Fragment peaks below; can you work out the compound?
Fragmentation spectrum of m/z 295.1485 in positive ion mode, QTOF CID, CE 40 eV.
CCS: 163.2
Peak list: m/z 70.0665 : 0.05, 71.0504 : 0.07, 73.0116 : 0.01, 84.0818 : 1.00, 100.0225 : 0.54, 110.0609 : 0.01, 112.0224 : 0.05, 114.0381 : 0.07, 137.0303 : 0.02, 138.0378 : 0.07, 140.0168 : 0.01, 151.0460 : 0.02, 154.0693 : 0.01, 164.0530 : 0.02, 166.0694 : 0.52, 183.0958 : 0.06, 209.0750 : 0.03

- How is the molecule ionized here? [M+H]+
- Molecular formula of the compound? C15H22N2O2S
- Exam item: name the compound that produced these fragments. 1-[2-(4-methyl-1,3-thiazol-2-yl)piperidin-1-yl]-2-(oxolan-2-yl)ethan-1-one
- Best-matching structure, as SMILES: C1(CC(=O)N2CCCCC2c2nc(C)cs2)CCCO1
